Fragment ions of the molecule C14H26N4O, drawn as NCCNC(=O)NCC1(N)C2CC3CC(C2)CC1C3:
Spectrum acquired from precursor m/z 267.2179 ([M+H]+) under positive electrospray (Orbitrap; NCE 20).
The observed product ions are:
267.2183|100 250.1918|75 61.0760|31 207.1495|20 164.1436|19 181.1702|13 233.1654|8 44.0495|7
